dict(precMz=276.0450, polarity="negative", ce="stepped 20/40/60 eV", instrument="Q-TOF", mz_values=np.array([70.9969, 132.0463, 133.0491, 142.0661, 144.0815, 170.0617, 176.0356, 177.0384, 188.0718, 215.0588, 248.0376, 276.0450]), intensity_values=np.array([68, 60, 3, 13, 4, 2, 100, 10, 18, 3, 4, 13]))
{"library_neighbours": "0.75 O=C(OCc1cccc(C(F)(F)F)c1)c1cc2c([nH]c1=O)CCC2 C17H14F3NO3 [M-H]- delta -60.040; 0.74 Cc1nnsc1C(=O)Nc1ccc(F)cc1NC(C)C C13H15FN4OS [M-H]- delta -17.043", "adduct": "[M-H]-", "formula": "C12H11N3O3S", "smiles": "Cc1cc(C(=O)O)ccc1NC(=O)c1snnc1C"}
